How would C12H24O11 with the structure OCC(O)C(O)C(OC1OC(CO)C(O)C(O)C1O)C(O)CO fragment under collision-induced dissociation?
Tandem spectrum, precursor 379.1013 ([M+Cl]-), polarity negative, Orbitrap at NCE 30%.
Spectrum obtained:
+++ [30-100%] at m/z 89.0243 [C3H5O3-],119.0349 [C4H7O4-],179.0559 [C6H11O6-],343.1229 [C12H23O11-].
++ [5-30%] at m/z 59.0137 [C2H3O2-],71.0137 [C3H3O2-],101.0244 [C4H5O3-].
